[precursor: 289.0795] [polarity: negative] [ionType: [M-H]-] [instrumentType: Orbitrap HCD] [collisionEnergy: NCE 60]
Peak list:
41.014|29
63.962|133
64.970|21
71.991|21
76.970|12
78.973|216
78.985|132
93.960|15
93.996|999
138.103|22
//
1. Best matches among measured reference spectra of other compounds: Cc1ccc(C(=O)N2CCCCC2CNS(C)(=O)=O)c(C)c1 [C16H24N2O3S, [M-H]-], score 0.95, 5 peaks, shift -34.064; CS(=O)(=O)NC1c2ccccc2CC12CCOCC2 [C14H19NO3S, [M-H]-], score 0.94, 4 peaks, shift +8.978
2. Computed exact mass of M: 290.0871
3. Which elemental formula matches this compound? C10H18N4O2S2
4. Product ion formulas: 93.996 CH4NO2S-, 78.973 HNO2S-, 63.962 O2S-
5. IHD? 4
6. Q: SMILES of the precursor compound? Cc1nsc(N2CCCCC2CNS(C)(=O)=O)n1
